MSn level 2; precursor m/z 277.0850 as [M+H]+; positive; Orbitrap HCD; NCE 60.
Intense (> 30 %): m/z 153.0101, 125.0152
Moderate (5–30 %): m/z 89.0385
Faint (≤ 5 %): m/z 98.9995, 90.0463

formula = C13H13ClN4O
smiles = Cc1cccc(C(=O)N2CCn3cnnc3C2)c1Cl
